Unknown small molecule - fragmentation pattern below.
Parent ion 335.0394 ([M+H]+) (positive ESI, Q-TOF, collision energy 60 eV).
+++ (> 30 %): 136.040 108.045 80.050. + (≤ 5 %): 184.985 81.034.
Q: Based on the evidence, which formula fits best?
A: C15H15BrN2O2
Q: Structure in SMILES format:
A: Cc1ccc(C(=O)N(C)c2ccc(Br)c(C)c2)c(=O)[nH]1
Q: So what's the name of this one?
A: N-(4-bromo-3-methylphenyl)-N,6-dimethyl-2-oxo-1,2-dihydropyridine-3-carboxamide
